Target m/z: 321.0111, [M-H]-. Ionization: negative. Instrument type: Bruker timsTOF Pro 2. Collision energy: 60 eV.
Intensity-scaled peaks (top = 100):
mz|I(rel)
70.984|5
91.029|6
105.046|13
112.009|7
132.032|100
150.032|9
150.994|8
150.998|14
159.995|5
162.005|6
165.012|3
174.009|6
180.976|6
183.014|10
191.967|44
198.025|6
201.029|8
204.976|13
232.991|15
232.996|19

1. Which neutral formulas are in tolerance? C14H11ClN2O3S (+1.5 ppm), C10H9F6O3P (-3.0 ppm), C10H11ClN2O8 (-6.3 ppm); 106 CHNOPSFCl formulas within 10 ppm
2. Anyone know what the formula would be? C14H11ClN2O3S
3. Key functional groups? carboxylic acid; amide; benzene ring; thiazole; aryl chloride
4. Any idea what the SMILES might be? CNC(=O)c1cnc(C=Cc2ccc(C(=O)O)cc2Cl)s1
